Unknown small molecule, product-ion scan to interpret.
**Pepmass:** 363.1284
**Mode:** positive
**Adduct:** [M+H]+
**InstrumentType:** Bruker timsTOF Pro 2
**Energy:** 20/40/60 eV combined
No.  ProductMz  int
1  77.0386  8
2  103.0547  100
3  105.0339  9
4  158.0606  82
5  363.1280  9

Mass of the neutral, [M+H]+ basis: 363.1284 - 1.0073 = 362.1211 Da
formula_candidates=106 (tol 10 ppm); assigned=C20H18N4OS; error=+2.7 ppm; rdbe=14
Sub-formulas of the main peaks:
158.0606 C10H8NO+, loss of C10H11N3S
77.0386 C6H5+, loss of C14H14N4OS; phenyl
Parts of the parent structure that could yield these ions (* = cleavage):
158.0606 *Cc1ncc(-c2ccccc2)o1
The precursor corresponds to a C20H18N4OS species with structure n1nc(SCc2ncc(-c3ccccc3)o2)n(Cc2ccccc2)c1C.
